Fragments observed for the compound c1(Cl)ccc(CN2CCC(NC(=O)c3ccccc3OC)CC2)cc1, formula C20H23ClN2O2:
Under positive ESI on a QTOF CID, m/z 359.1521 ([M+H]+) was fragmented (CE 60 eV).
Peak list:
> 77.039; 46%
> 79.054; 5%
> 89.039; 12%
> 92.026; 12%
> 99.000; 6%
> 105.034; 3%
> 120.021; 5%
> 125.016; 100%
> 135.045; 83%
CCS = 188.0
